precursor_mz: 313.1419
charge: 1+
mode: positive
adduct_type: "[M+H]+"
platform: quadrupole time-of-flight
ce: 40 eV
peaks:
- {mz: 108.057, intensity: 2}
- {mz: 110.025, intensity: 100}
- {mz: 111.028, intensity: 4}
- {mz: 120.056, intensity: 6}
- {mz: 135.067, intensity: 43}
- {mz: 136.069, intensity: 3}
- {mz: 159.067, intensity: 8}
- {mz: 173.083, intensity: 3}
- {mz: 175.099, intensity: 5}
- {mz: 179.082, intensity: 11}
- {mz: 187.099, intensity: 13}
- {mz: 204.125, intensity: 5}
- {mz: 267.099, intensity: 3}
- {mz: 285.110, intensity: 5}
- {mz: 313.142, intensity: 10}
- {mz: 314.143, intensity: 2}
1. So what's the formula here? C15H16N6O2
2. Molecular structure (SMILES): Cc1ocnc1C(=O)N1CCC(Nc2ccc3nccn3n2)C1
